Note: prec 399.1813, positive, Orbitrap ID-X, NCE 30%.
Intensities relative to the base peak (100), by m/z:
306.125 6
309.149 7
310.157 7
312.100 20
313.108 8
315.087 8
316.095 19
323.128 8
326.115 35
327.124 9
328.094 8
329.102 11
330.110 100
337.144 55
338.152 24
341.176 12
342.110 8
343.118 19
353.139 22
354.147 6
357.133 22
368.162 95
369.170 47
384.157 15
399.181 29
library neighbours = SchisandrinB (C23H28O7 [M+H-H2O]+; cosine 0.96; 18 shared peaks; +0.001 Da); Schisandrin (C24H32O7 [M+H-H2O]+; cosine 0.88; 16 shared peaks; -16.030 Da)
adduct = [M+H-H2O]+
neutral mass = 416.1835
candidate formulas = C20H29FO8 (-0.1 ppm), C23H28O7 (+2.6 ppm), C17H35ClFN2O2PS (+4.0 ppm); 64 CHNOPSFCl formulas within 5 ppm
formula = C23H28O7
fragments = 369.170 C22H25O5+, 368.162 C22H24O5+, 337.144 C21H21O4+, 330.110 C18H18O6+, 326.115 C19H18O5+
rdbe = 10
groups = alcohol, methoxy, benzene ring
name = Gomisin O
smiles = COc1cc2c(c(OC)c1OC)-c1c(cc3c(c1OC)OCO3)CC(C)C(C)C2O
main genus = Schisandra
